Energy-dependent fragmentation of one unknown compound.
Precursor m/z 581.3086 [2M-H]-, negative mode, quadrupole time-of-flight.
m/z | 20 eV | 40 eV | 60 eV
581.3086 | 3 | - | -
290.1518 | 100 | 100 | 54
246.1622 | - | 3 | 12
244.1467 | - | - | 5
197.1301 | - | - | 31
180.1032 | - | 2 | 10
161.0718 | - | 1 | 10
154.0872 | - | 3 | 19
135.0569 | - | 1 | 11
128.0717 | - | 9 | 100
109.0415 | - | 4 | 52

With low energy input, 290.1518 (C15H20N3O3-) is the prominent product ion; with high energy input, 128.0717 (C6H10NO2-) is.
{"formula": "C15H21N3O3", "smiles": "O=C(O)CN(CC1CC1)C1CC(NC(=O)c2ccc[nH]2)C1", "name": "2-[(cyclopropylmethyl)[3-(1H-pyrrole-2-amido)cyclobutyl]amino]acetic acid"}
